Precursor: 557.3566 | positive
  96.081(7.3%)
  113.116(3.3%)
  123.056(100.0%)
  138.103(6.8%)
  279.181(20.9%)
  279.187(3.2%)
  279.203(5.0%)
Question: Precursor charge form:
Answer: [2M+H]+
Question: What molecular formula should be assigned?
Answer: C14H22N4O2
Question: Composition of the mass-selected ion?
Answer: C28H45N8O4+
Question: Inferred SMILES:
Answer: Cc1nn(C)cc1C(=O)N1CCOC2CCN(C)CC21
Question: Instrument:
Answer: Bruker timsTOF Pro 2
Question: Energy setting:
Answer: 60 eV
Question: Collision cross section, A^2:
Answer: 233.9
